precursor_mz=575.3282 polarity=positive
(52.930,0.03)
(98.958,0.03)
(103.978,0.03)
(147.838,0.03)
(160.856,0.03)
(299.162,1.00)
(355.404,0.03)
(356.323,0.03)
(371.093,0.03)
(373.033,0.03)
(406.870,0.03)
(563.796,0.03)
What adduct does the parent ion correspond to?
[2M+Na]+
Calculate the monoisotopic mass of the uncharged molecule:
276.1699
Proposed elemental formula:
C13H20N6O
Instrument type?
Bruker timsTOF Pro 2
Collision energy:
60 eV
CCS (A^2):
266.9
